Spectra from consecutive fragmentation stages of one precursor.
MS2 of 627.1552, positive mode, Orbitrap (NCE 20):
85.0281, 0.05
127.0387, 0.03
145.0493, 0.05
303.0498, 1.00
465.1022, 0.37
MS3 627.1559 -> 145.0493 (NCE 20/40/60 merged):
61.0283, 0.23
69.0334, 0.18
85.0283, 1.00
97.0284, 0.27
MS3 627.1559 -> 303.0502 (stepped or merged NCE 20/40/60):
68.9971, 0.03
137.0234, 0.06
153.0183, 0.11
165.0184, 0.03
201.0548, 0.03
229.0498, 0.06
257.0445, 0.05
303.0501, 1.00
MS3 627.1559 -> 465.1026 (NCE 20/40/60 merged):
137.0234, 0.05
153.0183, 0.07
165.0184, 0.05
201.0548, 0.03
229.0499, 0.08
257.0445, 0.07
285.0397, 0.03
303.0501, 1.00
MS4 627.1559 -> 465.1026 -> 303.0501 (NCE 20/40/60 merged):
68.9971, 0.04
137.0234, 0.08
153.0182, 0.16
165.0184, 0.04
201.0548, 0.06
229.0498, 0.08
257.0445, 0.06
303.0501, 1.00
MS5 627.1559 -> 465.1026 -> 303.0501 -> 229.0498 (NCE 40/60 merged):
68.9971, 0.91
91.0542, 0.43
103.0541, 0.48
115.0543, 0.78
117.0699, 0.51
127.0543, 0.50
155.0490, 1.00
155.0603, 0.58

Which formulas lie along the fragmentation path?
C27H31O17+ -(C21H22O13)-> C6H9O4+
C27H31O17+ -(C12H20O10)-> C15H11O7+
C27H31O17+ -(C6H10O5)-> C21H21O12+ -(C6H10O5)-> C15H11O7+
ADDUCT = [M+H]+
FORMULA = C27H30O17
CLASS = Flavonoid glycosides
SMILES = O=c1c(OC2OC(CO)C(O)C(O)C2O)c(-c2ccc(OC3OC(CO)C(O)C(O)C3O)c(O)c2)oc2cc(O)cc(O)c12
NAME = Quercetin 3,4'-diglucoside
